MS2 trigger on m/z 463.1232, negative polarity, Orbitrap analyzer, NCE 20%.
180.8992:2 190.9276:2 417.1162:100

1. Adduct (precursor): [M+HCOO]-
2. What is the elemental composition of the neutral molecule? C20H17F3N4O3
3. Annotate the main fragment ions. 417.1162 C20H16F3N4O3-
4. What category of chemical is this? Pyrimidines and pyrimidine derivatives
5. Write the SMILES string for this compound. O=C(NCCO)c1cccc(-c2cc(Nc3ccc(OC(F)(F)F)cc3)ncn2)c1
6. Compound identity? GNF-5
